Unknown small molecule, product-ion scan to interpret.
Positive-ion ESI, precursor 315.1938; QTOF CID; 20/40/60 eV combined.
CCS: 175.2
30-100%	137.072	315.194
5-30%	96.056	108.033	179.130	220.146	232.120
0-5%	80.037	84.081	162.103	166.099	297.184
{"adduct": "[M+H]+", "formula": "C16H22N6O", "smiles": "CCCc1cc(C(=O)N2CCC(Nc3cccnn3)CC2)[nH]n1"}
